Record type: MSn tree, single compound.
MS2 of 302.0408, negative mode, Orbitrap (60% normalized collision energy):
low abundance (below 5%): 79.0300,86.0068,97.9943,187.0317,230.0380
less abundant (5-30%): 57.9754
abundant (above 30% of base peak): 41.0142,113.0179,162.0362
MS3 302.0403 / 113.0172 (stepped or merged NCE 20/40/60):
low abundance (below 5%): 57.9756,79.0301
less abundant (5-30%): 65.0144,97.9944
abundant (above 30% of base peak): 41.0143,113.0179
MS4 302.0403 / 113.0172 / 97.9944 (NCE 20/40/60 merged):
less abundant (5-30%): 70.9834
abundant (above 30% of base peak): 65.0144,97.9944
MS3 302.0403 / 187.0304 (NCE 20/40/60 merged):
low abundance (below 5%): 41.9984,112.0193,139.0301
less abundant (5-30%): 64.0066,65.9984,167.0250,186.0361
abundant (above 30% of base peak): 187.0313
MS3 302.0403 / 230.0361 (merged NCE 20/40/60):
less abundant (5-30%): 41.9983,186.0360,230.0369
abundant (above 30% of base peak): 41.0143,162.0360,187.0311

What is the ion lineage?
C14H9FN3O2S-, minus C10H4FNO2 gives C4H5N2S-, minus CH3 gives C3H2N2S-
What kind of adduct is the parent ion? [M-H]-
Which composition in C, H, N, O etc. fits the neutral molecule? C14H10FN3O2S
Can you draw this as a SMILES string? Cc1cnc(NC(=O)c2c[nH]c3c(F)cccc3c2=O)s1
